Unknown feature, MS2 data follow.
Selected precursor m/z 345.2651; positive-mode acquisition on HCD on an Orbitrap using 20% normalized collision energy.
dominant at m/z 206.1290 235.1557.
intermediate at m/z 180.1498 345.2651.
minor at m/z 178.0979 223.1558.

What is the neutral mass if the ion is [M+H]+? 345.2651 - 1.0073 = 344.2578 Da.
8 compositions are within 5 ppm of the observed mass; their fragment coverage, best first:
C20H32N4O +0.6 ppm, 100%
C20H40S2 +2.0 ppm, 28%
C17H33FN4O2 -2.7 ppm, 4%
C10H30F2N10O +1.8 ppm, 2%
Annotation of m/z 206.1290 as C11H16N3O+ requires C20H32N4O; C20H40S2 cannot supply it.
Note: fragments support C20H32N4O best. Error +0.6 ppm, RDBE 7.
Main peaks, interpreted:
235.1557 C12H19N4O+, loss of C8H14
223.1558 C11H19N4O+, loss of C9H14
206.1290 C11H16N3O+, loss of C9H17N
180.1498 C10H18N3+, loss of C10H15NO
Fragmentation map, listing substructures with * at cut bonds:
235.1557 *CNC(=O)N1CCC(c2cnn(CC)c2)CC1
223.1558 *NC(=O)N1CCC(c2cnn(CC)c2)CC1
206.1290 *C(=O)N1CCC(c2cnn(CC)c2)CC1
180.1498 *N1CCC(c2cnn(CC)c2)CC1
The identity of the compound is CCn1cc(C2CCN(C(=O)NCCC3=CCCCCC3)CC2)cn1, formula C20H32N4O.
